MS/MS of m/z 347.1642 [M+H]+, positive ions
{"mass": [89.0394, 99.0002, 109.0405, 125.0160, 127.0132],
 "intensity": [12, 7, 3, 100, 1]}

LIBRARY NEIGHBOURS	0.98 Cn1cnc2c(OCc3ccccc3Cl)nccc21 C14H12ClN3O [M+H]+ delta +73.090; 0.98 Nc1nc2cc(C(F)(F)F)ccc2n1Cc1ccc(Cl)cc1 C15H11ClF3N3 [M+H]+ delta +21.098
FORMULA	C18H23ClN4O
DIAGNOSTIC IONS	125.0160 = chlorobenzyl
SMILES	Cn1nccc1C(=O)NCC1CCN(Cc2ccccc2Cl)CC1
INSTRUMENT	Bruker timsTOF Pro 2
COLLISION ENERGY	60 eV
CCS	181.9
